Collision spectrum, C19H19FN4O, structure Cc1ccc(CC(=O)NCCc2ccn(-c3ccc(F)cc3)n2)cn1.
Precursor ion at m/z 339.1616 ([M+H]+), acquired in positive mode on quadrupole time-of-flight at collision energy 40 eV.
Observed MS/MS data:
high: 106.066; 134.061 [C8H8NO+]; 189.083 [C11H10FN2+]
mid: 206.109 [C11H13FN3+]
low: 77.039 [C6H5+]; 79.055 [C6H7+]; 122.041; 136.057; 148.056; 162.072
